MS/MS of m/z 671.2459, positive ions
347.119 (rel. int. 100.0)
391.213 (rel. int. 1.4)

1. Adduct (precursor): [2M+Na]+
2. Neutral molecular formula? C16H18F2N2O3
3. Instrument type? Bruker timsTOF Pro 2
4. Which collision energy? 40 eV
5. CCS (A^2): 261.6
